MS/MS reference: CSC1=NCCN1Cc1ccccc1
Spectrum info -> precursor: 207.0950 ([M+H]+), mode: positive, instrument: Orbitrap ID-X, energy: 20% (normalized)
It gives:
tall (30-100%): 91.054 [C7H7+]; 207.095 [C11H15N2S+] | short (0-5%): 115.032 [C4H7N2S+]; 134.096 [C9H12N+]
